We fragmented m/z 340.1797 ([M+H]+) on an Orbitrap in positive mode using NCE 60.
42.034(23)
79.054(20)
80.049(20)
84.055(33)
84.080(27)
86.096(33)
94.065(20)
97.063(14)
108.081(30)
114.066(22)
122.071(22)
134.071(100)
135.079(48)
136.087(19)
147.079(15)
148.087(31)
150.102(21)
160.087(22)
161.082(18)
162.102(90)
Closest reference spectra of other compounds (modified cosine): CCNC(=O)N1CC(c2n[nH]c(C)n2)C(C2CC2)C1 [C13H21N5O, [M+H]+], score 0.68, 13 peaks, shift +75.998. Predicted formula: C15H25N5O2S. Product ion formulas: 162.102 C9H12N3+, 148.087 C8H10N3+, 135.079 C7H9N3+, 134.071 C7H8N3+, 108.081 C7H10N+, 86.096 C5H12N+, 84.080 C5H10N+, 84.055 C3H6N3+. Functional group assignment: sulfonamide; piperidine; pyrrolidine. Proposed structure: Cc1nc(C2CN(S(=O)(=O)N3CCCCC3)CC2C2CC2)n[nH]1.
